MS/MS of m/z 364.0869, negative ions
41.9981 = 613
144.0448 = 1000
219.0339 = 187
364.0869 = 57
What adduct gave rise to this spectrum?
[M-H]-
Candidate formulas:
C18H15N5O2S (-1.3 ppm), C11H18ClFN7O2P (+2.6 ppm), C12H21Cl2N7S (-4.0 ppm); 54 CHNOPSFCl formulas within 5 ppm
Which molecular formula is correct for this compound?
C18H15N5O2S
IHD?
14
Which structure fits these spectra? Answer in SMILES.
O=C(Cc1csc(-c2ncccn2)n1)NCc1ccc2c(c1)CC(=O)N2
Instrument:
Orbitrap ID-X
CE:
NCE 30%
